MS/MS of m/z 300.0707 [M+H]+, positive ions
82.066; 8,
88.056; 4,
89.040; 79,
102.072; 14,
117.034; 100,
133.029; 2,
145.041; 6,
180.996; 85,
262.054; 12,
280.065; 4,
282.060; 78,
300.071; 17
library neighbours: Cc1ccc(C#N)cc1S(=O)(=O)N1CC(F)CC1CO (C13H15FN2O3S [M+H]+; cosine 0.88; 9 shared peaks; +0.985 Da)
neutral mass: 299.0628
candidate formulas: C13H14FNO4S (+2.2 ppm), C11H16F3NOS2 (+3.0 ppm), C9H14FNO9 (-6.1 ppm), C17H6FN5 (+9.0 ppm); 46 CHNOPSFCl formulas within 10 ppm
formula: C13H14FNO4S
smiles: O=S(=O)(c1cccc2ccoc12)N1CC(F)CC1CO
instrument: Bruker timsTOF Pro 2
collision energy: 20/40/60 eV combined
ccs: 156.3
